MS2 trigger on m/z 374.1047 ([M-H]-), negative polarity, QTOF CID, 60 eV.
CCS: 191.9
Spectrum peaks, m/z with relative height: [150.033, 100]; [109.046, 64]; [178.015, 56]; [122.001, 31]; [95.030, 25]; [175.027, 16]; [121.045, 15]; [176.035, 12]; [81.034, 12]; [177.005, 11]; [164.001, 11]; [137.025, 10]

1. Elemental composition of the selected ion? C19H17FNO6-
2. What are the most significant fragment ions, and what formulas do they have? 178.015 C8H4NO4-, 177.005 C8H3NO4-, 176.035 C9H6NO3-, 121.045 C8H6F-, 109.046 C7H6F-, 95.030 C6H4F-
3. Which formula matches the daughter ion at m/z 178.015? C8H4NO4-
4. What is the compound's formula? C19H18FNO6
5. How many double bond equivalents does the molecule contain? 11
6. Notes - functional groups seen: carboxylic acid, amide, methoxy, benzene ring, aryl fluoride
7. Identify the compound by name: 3-(4-fluorophenyl)-2-[(8-methoxy-2,3-dihydro-1,4-benzodioxin-6-yl)formamido]propanoic acid
8. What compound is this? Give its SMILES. COc1cc(C(=O)NC(Cc2ccc(F)cc2)C(=O)O)cc2c1OCCO2
